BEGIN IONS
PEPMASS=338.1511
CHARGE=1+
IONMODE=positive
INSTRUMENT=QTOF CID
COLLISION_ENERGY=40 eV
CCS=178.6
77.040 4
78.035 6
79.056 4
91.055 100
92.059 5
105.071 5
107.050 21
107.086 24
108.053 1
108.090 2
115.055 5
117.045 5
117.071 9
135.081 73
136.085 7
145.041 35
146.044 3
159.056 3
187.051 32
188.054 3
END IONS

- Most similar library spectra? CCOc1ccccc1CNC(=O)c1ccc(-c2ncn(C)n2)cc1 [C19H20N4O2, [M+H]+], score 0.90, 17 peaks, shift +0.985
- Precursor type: [M+H]+
- Which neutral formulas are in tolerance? C12H19N9OS (+1.5 ppm), C19H19N3O3 (+3.5 ppm), C17H16FN7 (-3.9 ppm), C13H20N7O2P (+6.6 ppm); 48 CHNOPSFCl formulas within 10 ppm
- Composition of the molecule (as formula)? C19H19N3O3
- What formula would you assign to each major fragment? 187.051 C10H7N2O2+, 145.041 C8H5N2O+, 135.081 C9H11O+, 107.086 C8H11+, 91.055 C7H7+
- Key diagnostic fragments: 91.055 = benzyl/tropylium
- RDBE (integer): 12
- Top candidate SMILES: CCOc1ccccc1CNC(=O)c1c(-c2ccccn2)noc1C
